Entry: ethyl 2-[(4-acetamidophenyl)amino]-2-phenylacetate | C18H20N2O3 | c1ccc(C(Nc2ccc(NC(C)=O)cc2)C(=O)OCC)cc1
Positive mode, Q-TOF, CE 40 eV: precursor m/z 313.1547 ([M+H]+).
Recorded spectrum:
79.0549:37 107.0499:66 108.0690:999 135.0454:37 147.0559:37 150.0796:309 180.0817:270 197.1080:67
Collision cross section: 179.2
